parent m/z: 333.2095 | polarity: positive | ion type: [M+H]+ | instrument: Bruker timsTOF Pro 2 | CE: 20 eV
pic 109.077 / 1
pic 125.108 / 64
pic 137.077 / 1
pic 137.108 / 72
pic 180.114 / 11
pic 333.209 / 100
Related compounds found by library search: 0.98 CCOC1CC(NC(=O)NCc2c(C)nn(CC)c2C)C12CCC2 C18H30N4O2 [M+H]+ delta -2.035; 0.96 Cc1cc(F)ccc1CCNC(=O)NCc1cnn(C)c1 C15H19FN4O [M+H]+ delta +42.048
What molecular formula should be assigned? C18H25FN4O
Note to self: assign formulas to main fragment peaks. 180.114 C9H14N3O+; 125.108 C7H13N2+
How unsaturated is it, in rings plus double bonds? 8
Putative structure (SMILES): CCn1nc(C)c(CNC(=O)NC(C)c2ccc(F)c(C)c2)c1C
